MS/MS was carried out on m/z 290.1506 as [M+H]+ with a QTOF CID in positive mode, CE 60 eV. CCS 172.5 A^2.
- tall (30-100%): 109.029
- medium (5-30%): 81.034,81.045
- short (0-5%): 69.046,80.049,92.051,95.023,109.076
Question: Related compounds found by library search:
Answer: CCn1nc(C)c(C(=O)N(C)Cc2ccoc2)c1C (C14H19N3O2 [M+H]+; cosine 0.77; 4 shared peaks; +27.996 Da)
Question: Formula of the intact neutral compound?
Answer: C15H19N3O3
Question: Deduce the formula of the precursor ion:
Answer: C15H20N3O3+
Question: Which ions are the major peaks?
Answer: 109.029 C6H5O2+, 81.045 C4H5N2+, 81.034 C5H5O+
Question: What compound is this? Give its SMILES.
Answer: C(=O)(NC1CCOC1c1cnn(CC)c1)c1occc1C
